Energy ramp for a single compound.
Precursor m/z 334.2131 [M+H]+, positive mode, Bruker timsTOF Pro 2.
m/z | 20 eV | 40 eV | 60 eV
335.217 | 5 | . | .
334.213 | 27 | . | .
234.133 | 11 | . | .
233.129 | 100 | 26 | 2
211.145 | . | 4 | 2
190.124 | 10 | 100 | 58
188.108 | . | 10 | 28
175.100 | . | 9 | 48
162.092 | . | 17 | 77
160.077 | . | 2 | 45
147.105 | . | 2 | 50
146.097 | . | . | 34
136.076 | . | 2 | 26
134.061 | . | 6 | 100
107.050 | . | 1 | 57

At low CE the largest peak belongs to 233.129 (C13H17N2O2+); by high CE, 134.061 (C8H8NO+) is largest.
Q: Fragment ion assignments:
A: 233.129 C13H17N2O2+; 190.124 C12H16NO+; 188.108 C12H14NO+; 175.100 C11H13NO+; 162.092 C10H12NO+; 160.077 C10H10NO+; 147.105 C10H13N+; 146.097 C10H12N+
Q: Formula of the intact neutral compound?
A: C18H27N3O3
Q: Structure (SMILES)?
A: COc1cccc(N2CCCC(NC(=O)N3CCOCC3C)C2)c1
